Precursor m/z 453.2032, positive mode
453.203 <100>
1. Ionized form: [M+H]+
2. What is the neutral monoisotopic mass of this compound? 452.1961
3. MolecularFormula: C26H24N6O2
4. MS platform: Orbitrap ID-X
5. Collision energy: 20% (normalized)
